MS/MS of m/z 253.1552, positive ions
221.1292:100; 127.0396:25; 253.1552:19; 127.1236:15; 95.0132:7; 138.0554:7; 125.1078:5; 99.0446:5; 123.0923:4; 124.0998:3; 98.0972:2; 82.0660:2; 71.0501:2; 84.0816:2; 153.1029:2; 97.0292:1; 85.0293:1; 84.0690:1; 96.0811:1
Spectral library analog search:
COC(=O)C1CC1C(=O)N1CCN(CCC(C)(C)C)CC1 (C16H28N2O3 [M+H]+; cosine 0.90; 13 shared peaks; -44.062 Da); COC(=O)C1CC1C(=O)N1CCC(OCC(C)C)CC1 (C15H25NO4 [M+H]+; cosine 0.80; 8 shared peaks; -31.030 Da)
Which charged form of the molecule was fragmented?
[M+H]+
Possible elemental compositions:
C13H20N2O3 (+2.1 ppm), C11H22F2N2S (+3.0 ppm), C12H25ClO3 (-5.2 ppm), C11H17FN6 (-7.7 ppm); 10 CHNOPSFCl formulas within 10 ppm
Molecular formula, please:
C13H20N2O3
Number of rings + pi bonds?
5
Notes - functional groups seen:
ester, amide, methoxy, tertiary amine, piperazine
In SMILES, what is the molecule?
COC(=O)C1CC1C(=O)N1CCN(C2CC2)CC1
Instrument:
Bruker timsTOF Pro 2
CE:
stepped 20/40/60 eV
CCS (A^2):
151.6
